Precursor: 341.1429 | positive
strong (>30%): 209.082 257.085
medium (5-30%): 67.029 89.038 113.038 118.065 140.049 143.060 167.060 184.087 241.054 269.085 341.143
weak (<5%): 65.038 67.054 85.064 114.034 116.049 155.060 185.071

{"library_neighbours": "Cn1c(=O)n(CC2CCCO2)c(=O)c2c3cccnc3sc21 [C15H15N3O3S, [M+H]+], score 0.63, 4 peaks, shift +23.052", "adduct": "[M+H]+", "formula": "C18H20N4OS", "smiles": "CSc1nc(NCC2CCCO2)c(C#N)c(-c2ccc(C)cc2)n1", "instrument": "Orbitrap ID-X, MSn scans merged into one pseudo-MS2", "collision_energy": "NCE 20/40/45/60 merged"}
